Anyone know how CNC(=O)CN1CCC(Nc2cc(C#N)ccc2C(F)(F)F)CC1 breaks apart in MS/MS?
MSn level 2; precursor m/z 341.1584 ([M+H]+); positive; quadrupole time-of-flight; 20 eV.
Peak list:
**large [above 30% of base peak]** 155.1184, 341.1589
**medium [5-30%]** 96.0811, 101.0713, 282.1216
**small [below 5%]** 124.0758, 321.1503
Collision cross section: 185.7
